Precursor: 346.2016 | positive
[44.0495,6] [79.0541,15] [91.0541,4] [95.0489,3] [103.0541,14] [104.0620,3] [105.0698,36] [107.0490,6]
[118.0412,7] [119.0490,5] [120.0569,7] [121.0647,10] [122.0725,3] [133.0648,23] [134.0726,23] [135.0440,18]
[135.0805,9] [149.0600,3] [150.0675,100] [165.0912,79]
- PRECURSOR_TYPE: [M+H]+
- Monoisotopic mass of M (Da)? 345.1940
- Possible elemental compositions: C20H27NO4 (+0.9 ppm), C13H27N7O2S (-1.1 ppm), C21H23N5 (-3.0 ppm); 16 CHNOPSFCl formulas within 5 ppm
- Candidate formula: C20H27NO4
- Top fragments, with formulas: 165.0912 C10H13O2+; 150.0675 C9H10O2+; 134.0726 C9H10O+; 133.0648 C9H9O+; 105.0698 C8H9+
- Identify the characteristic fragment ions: 121.0647 = methoxybenzyl
- What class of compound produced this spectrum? Benzenoids > Benzene and substituted derivatives > Methoxybenzenes
- In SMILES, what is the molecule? O(C)c1ccc(CCNCC(O)COc2cccc(C)c2)cc1OC
- Name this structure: Bevantolol
- Instrument: Orbitrap ID-X
- CE: NCE 60%
